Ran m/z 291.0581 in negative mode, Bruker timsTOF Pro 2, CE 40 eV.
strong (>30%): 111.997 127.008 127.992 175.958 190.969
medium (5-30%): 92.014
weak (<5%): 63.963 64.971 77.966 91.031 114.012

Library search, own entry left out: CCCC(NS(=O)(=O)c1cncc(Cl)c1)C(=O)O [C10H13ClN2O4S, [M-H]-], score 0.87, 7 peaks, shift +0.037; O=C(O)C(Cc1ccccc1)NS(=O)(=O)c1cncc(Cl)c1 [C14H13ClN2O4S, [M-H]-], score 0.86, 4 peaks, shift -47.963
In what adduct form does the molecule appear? [M-H]-
Possible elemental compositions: C11H17ClN2O3S (+1.8 ppm), C8H18ClFN2O4S (-2.1 ppm), C7H17ClN2O8 (-6.7 ppm); 55 CHNOPSFCl formulas within 10 ppm
Empirical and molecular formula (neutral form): C11H17ClN2O3S
Label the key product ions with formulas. 190.969 C5H4ClN2O2S-; 175.958 C5H3ClNO2S-; 111.997 C5H3ClN-; 64.971 HO2S-
Identify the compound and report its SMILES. CCC(C)C(CO)NS(=O)(=O)c1cncc(Cl)c1
